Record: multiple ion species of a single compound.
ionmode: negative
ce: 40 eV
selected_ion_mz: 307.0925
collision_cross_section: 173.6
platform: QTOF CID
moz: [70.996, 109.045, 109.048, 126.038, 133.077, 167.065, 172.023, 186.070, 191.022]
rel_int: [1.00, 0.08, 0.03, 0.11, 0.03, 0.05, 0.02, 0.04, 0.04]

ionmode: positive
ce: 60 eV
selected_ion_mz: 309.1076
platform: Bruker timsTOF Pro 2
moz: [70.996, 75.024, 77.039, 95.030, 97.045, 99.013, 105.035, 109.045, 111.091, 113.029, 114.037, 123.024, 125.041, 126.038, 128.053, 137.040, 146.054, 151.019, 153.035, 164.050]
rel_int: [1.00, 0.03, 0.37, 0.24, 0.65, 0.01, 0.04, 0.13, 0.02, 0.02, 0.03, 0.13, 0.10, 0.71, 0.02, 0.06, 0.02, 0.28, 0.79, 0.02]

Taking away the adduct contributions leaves 308.0998 from 307.0925 as [M-H]-, 308.1003 from 309.1076 as [M+H]+.
- Formula: C15H17FN2O2S
- Main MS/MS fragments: from the [M-H]- precursor, 167.065 C8H11N2S-, 126.038 C6H8NS-
- Deduced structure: s1cc(CN(C)Cc2ccc(F)cc2C(=O)O)nc1CC
